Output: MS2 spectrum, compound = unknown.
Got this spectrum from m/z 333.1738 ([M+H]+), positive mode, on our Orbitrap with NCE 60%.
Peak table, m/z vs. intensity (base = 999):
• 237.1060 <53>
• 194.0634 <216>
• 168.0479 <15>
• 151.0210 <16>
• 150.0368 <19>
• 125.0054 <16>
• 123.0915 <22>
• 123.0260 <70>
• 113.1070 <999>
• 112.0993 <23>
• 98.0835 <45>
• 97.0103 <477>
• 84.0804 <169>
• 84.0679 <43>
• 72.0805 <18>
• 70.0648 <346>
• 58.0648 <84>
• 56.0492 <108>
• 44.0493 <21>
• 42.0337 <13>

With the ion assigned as [M+H]+, the free molecule has mass 333.1738 - 1.0073 = 332.1665.
Candidates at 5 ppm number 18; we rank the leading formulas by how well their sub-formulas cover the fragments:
C17H24N4OS -1.7 ppm, 98%
C10H21FN10S +3.0 ppm, 89%
C9H26ClFN8S -2.5 ppm, 78%
C14H22F2N4O3 +1.6 ppm, 68%
C19H25ClN2O +3.0 ppm, 68%
The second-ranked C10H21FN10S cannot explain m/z 194.0634, whereas C17H24N4OS assigns it as C10H12NOS+.
C17H24N4OS is favoured by the fragmentation data (-1.7 ppm; RDBE 8).
With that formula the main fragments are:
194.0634 C10H12NOS+, loss of C7H13N3
113.1070 C6H13N2+, loss of C11H12N2OS
97.0103 C5H5S+, loss of C12H20N4O
84.0804 C5H10N+, loss of C12H15N3OS
70.0648 C4H8N+, loss of C13H17N3OS
Confirmed: Cc1cc(C)n(CCN2CCN(C(=O)Cc3cccs3)CC2)n1 (C17H24N4OS).
